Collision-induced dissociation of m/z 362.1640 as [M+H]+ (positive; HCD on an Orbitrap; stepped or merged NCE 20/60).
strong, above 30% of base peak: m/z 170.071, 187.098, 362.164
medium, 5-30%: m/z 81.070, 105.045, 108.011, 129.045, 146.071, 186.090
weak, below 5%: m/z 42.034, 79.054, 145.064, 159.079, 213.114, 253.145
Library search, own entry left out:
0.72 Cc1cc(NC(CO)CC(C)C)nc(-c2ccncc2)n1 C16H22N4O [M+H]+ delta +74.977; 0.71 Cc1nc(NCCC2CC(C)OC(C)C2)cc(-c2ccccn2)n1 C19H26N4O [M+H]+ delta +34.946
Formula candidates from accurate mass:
C17H23N5O2S (-1.4 ppm), C18H29Cl2NO2 (-2.2 ppm), C10H26ClFN7O2P (+2.5 ppm), C12H26F2N3O5P (-3.0 ppm), C13H26ClF2N3O4 (-3.5 ppm); 32 CHNOPSFCl formulas within 5 ppm
Identify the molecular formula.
C17H23N5O2S
What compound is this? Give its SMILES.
Cc1nc(NC2CCCC2CNS(C)(=O)=O)cc(-c2ccccn2)n1
